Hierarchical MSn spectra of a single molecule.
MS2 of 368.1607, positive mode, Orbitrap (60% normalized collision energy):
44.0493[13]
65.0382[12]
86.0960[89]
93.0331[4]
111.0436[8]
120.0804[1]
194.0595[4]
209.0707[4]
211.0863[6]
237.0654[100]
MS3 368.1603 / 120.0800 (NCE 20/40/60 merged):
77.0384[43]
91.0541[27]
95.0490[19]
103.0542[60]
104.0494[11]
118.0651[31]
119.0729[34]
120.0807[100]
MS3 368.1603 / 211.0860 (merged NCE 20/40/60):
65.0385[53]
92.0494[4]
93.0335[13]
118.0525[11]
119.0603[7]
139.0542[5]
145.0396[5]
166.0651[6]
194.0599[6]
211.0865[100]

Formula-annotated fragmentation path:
C20H22N3O4+, minus C7H11NO3 gives C13H11N2O+
- Adduct: [M+H]+
- Give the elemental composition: C20H21N3O4
- Structural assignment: c12ccccc1oc(-c1cccc(NC(=O)NC(CC(C)C)C(=O)O)c1)n2
